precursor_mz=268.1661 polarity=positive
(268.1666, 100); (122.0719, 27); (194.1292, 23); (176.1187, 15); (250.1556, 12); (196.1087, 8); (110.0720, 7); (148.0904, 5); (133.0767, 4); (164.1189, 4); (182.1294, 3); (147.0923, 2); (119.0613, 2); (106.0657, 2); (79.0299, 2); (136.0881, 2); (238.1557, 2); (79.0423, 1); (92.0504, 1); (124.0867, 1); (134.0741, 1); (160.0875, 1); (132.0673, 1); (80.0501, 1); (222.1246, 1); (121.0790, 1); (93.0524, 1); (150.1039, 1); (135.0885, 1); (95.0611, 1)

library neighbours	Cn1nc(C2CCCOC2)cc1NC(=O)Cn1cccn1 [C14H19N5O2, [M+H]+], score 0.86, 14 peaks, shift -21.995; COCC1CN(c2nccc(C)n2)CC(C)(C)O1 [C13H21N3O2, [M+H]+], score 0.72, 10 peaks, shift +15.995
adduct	[M+H]+
formula	C13H21N3O3
fragments	250.1556 C13H20N3O2+, 196.1087 C9H14N3O2+, 194.1292 C10H16N3O+, 176.1187 C10H14N3+, 122.0719 C6H8N3+
rdbe	5
smiles	CCOCC(=O)Nc1cc(C2CCCOC2)nn1C
name	2-ethoxy-N-[1-methyl-3-(oxan-3-yl)-1H-pyrazol-5-yl]acetamide
instrument	Bruker timsTOF Pro 2
collision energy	20/40/60 eV combined
ccs	167.2
